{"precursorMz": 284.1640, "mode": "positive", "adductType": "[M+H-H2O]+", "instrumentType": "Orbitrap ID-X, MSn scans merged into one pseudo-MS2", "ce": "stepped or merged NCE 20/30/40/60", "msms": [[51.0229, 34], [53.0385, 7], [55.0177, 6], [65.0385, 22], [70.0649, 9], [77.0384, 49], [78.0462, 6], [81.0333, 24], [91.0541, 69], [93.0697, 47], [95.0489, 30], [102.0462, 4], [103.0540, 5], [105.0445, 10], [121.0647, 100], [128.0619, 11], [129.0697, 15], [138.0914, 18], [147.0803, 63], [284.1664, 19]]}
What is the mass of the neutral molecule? 301.1678
Looking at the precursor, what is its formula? C18H22NO2+
Interpreted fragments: 147.0803 C10H11O+, 121.0647 C8H9O+, 91.0541 C7H7+
Calculated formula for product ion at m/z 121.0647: C8H9O+
What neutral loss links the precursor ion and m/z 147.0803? C8H11NO
Are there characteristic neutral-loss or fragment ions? 91.0541 = benzyl/tropylium, 77.0384 = phenyl
What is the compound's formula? C18H23NO3
double_bond_equivalents: 8
Moieties: amide, alcohol, benzene ring, furan
Any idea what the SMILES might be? CC(O)(CNC(=O)CCCc1ccccc1)Cc1ccco1
